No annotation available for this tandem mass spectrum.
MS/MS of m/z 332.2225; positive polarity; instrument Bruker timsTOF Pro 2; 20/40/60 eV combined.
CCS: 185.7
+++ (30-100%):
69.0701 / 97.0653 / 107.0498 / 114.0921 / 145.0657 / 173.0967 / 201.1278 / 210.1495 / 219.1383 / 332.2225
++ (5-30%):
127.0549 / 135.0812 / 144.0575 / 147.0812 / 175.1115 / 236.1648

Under [M+H]+, neutral M equals 332.2225 - 1.0073 = 331.2152 Da.
Accurate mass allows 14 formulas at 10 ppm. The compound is C20H29NO3 (+1.4 ppm, 7 rings plus double bonds).
Consistent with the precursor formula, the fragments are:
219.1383 C14H19O2+, loss of C6H11NO
201.1278 C14H17O+, loss of C6H13NO2
173.0967 C12H13O+, loss of C8H17NO2
114.0921 C6H12NO+, loss of C14H18O2
107.0498 C7H7O+, loss of C13H23NO2
Fragment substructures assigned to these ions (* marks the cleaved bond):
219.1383 *CC1(c2ccc(OCC)cc2)CCOCC1
173.0967 *CC1(c2ccc(*)cc2)CCOCC1
114.0921 *NC(=O)C1CCCC1
107.0498 *COc1ccc(*)cc1
The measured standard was N-{[4-(4-ethoxyphenyl)oxan-4-yl]methyl}cyclopentanecarboxamide (C20H29NO3), SMILES CCOc1ccc(C2(CNC(=O)C3CCCC3)CCOCC2)cc1.
